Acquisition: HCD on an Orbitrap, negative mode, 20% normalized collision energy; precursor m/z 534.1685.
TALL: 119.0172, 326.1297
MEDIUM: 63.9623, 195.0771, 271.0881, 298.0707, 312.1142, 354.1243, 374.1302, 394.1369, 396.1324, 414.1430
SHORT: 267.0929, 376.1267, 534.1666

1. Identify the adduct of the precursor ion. [M-H]-
2. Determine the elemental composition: C23H29F4N3O5S
3. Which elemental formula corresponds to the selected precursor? C23H28F4N3O5S-
4. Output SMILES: CCC(NC(=O)C(CS(=O)(=O)CC1CC1)NC(c1ccc(F)cc1)C(F)(F)F)C(=O)C(=O)NC1CC1
